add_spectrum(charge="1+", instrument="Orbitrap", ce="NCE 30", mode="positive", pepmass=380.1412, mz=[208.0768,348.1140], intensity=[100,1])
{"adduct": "[M+H]+", "formula": "C21H18FN3O3", "fragments": "208.0768 C11H11FNO2+", "smiles": "COC(=O)N1CCc2ccc(F)cc2C1C(=O)Nc1cccc2cccnc12"}
